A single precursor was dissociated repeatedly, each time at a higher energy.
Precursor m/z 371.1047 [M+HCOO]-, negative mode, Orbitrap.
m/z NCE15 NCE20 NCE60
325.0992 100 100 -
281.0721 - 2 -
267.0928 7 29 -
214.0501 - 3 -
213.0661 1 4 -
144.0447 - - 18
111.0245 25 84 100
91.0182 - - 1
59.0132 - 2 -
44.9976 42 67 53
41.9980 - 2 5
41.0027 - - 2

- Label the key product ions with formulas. 325.0992 C18H14FN2O3-
- Provide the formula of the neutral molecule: C18H15FN2O3
- Candidate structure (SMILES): O=C(COc1ccc(F)cc1)NCc1ccnc(-c2ccco2)c1
